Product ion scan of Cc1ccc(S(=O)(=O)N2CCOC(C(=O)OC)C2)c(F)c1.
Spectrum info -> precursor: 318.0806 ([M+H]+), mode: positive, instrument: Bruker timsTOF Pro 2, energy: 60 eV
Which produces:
# 30-100%
83.0300 109.0459 [C7H6F+]
# 5-30%
84.0454 [C4H6NO+] 97.0456 [C6H6F+] 125.0400
# 0-5%
77.0385 [C6H5+] 109.0118 157.0119 [C7H6FOS+]
Ion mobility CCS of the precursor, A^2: 161.6
